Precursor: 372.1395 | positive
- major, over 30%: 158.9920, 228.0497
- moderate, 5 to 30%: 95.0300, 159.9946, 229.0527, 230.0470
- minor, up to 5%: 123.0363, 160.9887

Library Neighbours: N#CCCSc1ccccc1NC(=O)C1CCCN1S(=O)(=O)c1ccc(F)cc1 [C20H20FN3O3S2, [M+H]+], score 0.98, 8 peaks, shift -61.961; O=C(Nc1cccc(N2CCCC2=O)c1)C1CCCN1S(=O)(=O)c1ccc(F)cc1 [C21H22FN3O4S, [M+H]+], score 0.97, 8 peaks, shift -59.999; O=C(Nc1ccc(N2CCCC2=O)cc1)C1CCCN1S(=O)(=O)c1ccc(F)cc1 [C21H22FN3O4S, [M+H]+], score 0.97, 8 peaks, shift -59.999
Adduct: [M+H]+
Candidate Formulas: C16H22FN3O4S (+1.9 ppm), C11H23ClFN7O2S (+4.2 ppm), C14H19F2N7OS (-4.7 ppm); 93 CHNOPSFCl formulas within 10 ppm
Formula: C16H22FN3O4S
Fragments: 228.0497 C10H11FNO2S+, 158.9920 C6H4FO2S+, 95.0300 C6H4F+
Smiles: CCN(C)C(=O)CNC(=O)C1CCCN1S(=O)(=O)c1ccc(F)cc1
Instrument: Bruker timsTOF Pro 2
Collision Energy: 40 eV
Ccs: 183.6
